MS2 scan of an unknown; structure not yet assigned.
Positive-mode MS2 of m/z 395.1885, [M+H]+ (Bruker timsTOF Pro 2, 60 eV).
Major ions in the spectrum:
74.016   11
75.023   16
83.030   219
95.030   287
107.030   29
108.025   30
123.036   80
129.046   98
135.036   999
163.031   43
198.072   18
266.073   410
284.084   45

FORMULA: C22H23FN4O2
SMILES: O=C(c1nc(-c2ccccc2)n(-c2ccc(F)cc2)n1)N1CCC(C(C)O)CC1
